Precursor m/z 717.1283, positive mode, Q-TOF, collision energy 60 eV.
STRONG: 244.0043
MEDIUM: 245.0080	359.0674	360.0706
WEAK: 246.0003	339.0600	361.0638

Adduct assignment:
[2M+H]+
Uncharged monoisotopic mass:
358.0599
Candidate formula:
C15H13F3N2O3S
